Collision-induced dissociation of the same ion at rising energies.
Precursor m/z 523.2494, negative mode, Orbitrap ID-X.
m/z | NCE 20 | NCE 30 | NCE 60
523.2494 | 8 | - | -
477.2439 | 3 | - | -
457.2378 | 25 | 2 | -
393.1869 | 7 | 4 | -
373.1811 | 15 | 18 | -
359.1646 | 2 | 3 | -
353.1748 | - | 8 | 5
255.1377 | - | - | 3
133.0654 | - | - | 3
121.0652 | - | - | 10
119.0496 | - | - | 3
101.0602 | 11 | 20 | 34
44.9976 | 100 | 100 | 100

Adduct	[M+HCOO]-
Fragments	457.2378 C27H34FO5-, 121.0652 C8H9O-, 101.0602 C5H9O2-, 44.9976 CHO2-
Formula	C27H36F2O5
Smiles	CCCCC(=O)OCC(=O)C1C(C)CC2C3CC(F)C4=CC(=O)C=CC4(C)C3(F)C(O)CC21C
Name	diflucortolone valerate
